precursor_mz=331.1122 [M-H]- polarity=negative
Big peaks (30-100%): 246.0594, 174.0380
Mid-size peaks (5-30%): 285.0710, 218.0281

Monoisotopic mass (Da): 332.1195. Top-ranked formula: C17H20N2O3S. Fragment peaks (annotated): 285.0710 C15H13N2O2S-, 246.0594 C13H12NO2S-, 218.0281 C11H8NO2S-, 174.0380 C10H8NS-. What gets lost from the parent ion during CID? C2H6O (ethanol) to 285.0710. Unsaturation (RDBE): 9. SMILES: CCCNC(=O)Nc1cc(-c2ccccc2)sc1C(=O)OCC. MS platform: Orbitrap ID-X. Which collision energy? 30% (normalized).
